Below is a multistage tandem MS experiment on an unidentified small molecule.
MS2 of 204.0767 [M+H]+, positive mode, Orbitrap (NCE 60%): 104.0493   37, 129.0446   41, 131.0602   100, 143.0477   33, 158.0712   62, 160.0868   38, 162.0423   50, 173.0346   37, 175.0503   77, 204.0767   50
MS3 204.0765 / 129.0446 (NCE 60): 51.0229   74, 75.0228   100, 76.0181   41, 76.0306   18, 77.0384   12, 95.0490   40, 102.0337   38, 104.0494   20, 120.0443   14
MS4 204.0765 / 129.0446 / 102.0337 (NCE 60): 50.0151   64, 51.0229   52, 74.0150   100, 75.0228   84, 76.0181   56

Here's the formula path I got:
C10H10N3O2+, minus C2H5NO2 gives C8H5N2+, minus CHN gives C7H4N+
What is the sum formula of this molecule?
C10H9N3O2
Chemical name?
4-(methylamino)quinazoline-7-carboxylic acid
Elucidated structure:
CNc1ncnc2cc(C(=O)O)ccc12
